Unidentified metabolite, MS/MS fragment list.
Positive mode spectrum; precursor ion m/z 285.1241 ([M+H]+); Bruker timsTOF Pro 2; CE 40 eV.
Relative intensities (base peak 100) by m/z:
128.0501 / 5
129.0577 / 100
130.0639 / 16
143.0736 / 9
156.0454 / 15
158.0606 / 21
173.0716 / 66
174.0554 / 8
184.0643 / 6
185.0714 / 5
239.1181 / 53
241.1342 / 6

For [M+H]+ the neutral molecule weighs 285.1241 - 1.0073 = 284.1168.
At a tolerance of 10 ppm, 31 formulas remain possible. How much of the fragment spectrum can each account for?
C9H22ClN4O2P -0.2 ppm, 91%
C7H18FN6O3P +2.2 ppm, 93%
C16H16N2O3 +2.6 ppm, 95%
C9H13FN8O2 +8.0 ppm, 93%
Fragment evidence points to C16H16N2O3; deviation +2.6 ppm, 10 rings plus double bonds.
Which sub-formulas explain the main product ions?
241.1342 C15H17N2O+, loss of carbon dioxide (CO2)
239.1181 C15H15N2O+, loss of formic acid (or H2O + CO) (CH2O2)
184.0643 C11H8N2O+, loss of C5H9O2
173.0716 C10H9N2O+, loss of C6H8O2
158.0606 C10H8NO+, loss of C6H9NO2
156.0454 C10H6NO+, loss of C6H11NO2
129.0577 C9H7N+, loss of C7H10NO3
Compound: O=C(NC(CC1CC1)C(=O)O)c1cccc2cnccc12; Formula: C16H16N2O3
